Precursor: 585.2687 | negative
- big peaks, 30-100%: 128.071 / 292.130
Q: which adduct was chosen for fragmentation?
[2M-H]-
So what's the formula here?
C14H19N3O4
Can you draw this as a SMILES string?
COc1ccc(NC(=O)N2CCC(C)(C(=O)O)C2)c(C)n1
Molecule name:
1-[(6-methoxy-2-methylpyridin-3-yl)carbamoyl]-3-methylpyrrolidine-3-carboxylic acid
MS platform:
Bruker timsTOF Pro 2
CE:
20 eV
CCS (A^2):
238.6
